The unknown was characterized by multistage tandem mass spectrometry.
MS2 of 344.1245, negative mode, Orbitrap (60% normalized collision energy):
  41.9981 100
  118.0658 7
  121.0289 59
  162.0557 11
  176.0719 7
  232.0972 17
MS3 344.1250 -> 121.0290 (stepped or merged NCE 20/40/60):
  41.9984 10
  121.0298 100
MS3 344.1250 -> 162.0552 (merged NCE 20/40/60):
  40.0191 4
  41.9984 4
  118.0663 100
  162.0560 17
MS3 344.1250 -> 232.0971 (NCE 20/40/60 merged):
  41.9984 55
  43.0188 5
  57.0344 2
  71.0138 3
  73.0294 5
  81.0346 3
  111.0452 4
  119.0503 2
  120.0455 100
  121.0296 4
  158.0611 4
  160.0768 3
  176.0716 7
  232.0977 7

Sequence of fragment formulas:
C17H18N3O5- -(C10H13N3O3)-> C7H5O2-
C17H18N3O5- -(C4H4N2O2)-> C13H14NO3-
What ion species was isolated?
[M-H]-
From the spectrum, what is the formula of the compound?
C17H19N3O5
Translate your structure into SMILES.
CC1(c2cccc(C(=O)N3CC4COCC(C3)O4)c2)NC(=O)NC1=O
